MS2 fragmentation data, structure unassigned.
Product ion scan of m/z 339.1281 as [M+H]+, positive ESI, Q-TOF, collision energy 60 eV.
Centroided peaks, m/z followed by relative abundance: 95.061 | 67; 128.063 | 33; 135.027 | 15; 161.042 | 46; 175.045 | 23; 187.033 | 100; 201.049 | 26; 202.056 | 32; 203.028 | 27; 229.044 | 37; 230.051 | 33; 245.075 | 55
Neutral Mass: 338.1201
Precursor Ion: C18H19N4OS+
Fragments: 245.075 C13H13N2OS+, 187.033 C10H7N2S+, 95.061 C5H7N2+
Formula: C18H18N4OS
Rdbe: 12
Groups: amide; benzene ring; thiazole
Smiles: Cc1nnccc1C(=O)Nc1nc(-c2ccccc2)c(C(C)C)s1
